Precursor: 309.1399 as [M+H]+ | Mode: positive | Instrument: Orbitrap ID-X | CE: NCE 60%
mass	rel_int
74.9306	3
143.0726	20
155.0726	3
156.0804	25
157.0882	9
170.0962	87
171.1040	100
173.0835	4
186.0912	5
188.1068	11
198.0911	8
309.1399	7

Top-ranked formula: C19H17FN2O
Proposed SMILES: CCc1nc2ccccc2c(C(=O)Nc2ccc(F)cc2)c1C
